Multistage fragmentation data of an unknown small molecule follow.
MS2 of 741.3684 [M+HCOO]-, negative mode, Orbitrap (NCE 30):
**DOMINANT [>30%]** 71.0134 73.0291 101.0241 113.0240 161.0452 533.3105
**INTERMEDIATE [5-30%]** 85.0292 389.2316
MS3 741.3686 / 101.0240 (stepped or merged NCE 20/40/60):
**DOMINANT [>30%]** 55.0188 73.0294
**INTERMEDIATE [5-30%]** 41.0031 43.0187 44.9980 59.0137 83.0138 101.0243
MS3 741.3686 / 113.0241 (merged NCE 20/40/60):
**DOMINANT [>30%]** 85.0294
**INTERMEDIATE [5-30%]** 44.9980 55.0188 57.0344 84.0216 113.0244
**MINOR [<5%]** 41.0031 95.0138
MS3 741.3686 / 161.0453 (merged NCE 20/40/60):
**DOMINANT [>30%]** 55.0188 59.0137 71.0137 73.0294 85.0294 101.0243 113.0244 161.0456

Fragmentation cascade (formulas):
C37H57O15-, minus C33H52O12 gives C4H5O3-
C37H57O15-, minus C32H52O12 gives C5H5O3-
C37H57O15-, minus C31H48O10 gives C6H9O5-
Question: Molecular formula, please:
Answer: C36H56O13
Question: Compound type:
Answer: Steroids and steroid derivatives / Steroid lactones
Question: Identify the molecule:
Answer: Periplocin
Question: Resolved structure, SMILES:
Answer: C1OC(=O)C=C1C1CCC2(O)C3CCC4(O)CC(OC5CC(OC)C(OC6OC(CO)C(O)C(O)C6O)C(C)O5)CCC4(C)C3CCC12C
Question: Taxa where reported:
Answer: Periploca sepium, Periploca graeca, Periploca forrestii
